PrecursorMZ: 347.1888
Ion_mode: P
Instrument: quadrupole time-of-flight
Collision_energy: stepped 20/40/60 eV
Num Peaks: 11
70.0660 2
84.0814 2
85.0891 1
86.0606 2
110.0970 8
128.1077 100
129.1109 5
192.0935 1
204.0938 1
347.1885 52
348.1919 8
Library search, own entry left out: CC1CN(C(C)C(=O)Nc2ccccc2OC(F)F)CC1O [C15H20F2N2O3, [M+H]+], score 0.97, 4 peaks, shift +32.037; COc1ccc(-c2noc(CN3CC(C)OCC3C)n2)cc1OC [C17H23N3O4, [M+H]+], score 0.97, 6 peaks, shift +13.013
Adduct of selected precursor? [M+H]+
Possible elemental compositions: C10H25ClF2N8O (+2.1 ppm), C18H23FN4O2 (+2.9 ppm), C15H29F3O3S (+7.4 ppm); 42 CHNOPSFCl formulas within 10 ppm
Formula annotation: C18H23FN4O2
For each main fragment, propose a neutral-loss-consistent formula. 128.1077 C7H14NO+; 110.0970 C7H12N+
In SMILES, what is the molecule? n1(-c2ccc(F)cc2)nc(C)cc1NC(=O)CN1CC(C)OC(C)C1
